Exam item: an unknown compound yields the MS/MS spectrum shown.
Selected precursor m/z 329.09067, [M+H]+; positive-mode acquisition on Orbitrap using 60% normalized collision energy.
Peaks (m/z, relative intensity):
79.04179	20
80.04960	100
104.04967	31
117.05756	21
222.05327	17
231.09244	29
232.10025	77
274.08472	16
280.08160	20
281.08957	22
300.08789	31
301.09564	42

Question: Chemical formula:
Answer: C18H11F3N2O
Question: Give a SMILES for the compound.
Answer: O=C(C=Cc1ccc2ccc(C(F)(F)F)cc2n1)c1ccncc1
